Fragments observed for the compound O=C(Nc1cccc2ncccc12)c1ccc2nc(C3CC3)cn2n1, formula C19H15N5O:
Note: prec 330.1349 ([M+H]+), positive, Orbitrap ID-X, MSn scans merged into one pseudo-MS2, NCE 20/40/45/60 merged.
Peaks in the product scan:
MEDIUM: 67.0415,82.0649,89.0384,116.0494,128.0493 [C9H6N+],132.0554 [C7H6N3+],134.0599,143.0602 [C9H7N2+],146.0598
STRONG: 160.0868 [C9H10N3+],171.0552 [C10H7N2O+],330.1347 [C19H16N5O+]
